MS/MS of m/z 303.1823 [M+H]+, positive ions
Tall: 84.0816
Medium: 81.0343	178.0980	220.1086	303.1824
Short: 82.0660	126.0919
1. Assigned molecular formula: C16H22N4O2
2. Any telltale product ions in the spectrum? 84.0816 = tetrahydropyridinium (piperidine type)
3. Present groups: amide; secondary amine; piperidine; furan; pyrazole
4. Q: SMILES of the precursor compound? CCN(Cc1ccoc1)C(=O)c1ccn(C2CCCNC2)n1
5. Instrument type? Bruker timsTOF Pro 2
6. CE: 20/40/60 eV combined
7. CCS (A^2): 173.3
